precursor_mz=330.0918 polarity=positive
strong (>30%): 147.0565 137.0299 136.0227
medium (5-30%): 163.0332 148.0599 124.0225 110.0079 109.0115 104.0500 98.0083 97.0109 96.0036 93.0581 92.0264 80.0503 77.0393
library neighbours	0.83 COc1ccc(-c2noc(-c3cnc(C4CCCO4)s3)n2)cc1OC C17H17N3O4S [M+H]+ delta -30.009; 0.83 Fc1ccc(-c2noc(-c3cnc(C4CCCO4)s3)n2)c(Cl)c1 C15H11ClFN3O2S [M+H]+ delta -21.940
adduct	[M+H]+
formula	C16H15N3O3S
smiles	COc1ccc(-c2noc(-c3cnc(C4CCCO4)s3)n2)cc1
name	3-(4-methoxyphenyl)-5-[2-(oxolan-2-yl)-1,3-thiazol-5-yl]-1,2,4-oxadiazole
instrument	Bruker timsTOF Pro 2
collision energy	60 eV
